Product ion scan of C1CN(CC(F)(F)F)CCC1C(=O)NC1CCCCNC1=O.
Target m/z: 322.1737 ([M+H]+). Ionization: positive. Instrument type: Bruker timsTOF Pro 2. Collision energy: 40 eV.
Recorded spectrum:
84.081; 7 <C5H10N+>
110.022; 4 <C3H3F3N+>
112.037; 6 <C3H5F3N+>
138.053; 8 <C5H7F3N+>
166.048; 4 <C6H7F3NO+>
166.084; 86 <C7H11F3N+>
176.068; 20 <C8H9F3N+>
194.079; 100 <C8H11F3NO+>
